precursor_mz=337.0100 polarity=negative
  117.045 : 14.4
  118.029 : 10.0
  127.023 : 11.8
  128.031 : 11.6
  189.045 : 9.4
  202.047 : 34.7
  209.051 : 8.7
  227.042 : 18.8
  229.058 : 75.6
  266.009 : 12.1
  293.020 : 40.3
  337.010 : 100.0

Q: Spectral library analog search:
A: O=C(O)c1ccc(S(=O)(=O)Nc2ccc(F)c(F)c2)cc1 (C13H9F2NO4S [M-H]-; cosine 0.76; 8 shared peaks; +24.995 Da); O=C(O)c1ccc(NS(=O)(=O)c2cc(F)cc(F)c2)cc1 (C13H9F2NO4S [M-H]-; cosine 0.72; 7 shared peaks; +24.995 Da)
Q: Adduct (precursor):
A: [M-H]-
Q: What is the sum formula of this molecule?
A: C14H8F2N2O4S
Q: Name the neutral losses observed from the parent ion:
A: CO2 (carbon dioxide) to 293.020
Q: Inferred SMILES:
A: c1(S(=O)(=O)Nc2cc(F)c(F)cc2C(=O)O)ccccc1C#N
Q: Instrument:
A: Orbitrap ID-X
Q: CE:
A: stepped or merged NCE 20/30/60
